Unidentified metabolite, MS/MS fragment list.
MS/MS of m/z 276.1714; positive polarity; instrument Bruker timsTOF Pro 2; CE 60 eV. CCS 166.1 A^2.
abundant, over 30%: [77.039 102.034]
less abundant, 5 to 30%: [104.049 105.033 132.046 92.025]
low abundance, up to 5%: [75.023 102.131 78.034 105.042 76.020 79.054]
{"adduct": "[M+H]+", "formula": "C15H21N3O2", "smiles": "CCCN(CCC)C(=O)NCc1noc2ccccc12"}
